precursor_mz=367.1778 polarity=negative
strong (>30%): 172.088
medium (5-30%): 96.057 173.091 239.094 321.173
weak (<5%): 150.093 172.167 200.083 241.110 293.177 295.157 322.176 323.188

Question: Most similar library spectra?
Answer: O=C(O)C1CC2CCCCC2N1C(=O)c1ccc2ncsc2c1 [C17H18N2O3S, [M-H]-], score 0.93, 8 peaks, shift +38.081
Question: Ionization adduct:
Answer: [M-H]-
Question: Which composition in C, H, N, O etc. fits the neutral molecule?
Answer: C20H24N4O3
Question: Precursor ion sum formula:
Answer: C20H23N4O3-
Question: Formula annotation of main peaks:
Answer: 321.173 C19H21N4O-; 239.094 C13H11N4O-; 172.088 C10H10N3-; 150.093 C9H12NO-; 96.057 C4H6N3-
Question: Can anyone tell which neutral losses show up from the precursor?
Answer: CH2O2 (formic acid (or H2O + CO)) to 321.173
Question: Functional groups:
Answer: carboxylic acid, amide, benzene ring, pyrrolidine
Question: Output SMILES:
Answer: c1(-n2nc(C)nc2C)ccc(C(=O)N2C(C(=O)O)CC3CCCCC32)cc1
Question: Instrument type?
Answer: Bruker timsTOF Pro 2
Question: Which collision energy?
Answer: 40 eV
Question: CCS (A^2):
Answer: 196.3
